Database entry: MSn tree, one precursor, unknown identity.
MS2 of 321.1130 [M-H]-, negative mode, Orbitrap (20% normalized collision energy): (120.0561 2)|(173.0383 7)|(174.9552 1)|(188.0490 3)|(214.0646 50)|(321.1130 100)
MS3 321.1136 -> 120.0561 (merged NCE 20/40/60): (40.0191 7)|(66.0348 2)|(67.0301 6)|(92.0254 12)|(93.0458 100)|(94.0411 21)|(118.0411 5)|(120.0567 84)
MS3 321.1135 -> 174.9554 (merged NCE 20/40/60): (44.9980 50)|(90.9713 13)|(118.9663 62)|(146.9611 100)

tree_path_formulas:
C13H17N6O2S- -(C7H11N3O2S)-> C6H6N3-
- Based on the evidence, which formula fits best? C13H18N6O2S
- Tentative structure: Cc1nn(C)c(C)c1S(=O)(=O)NC1CN(c2cnccn2)C1
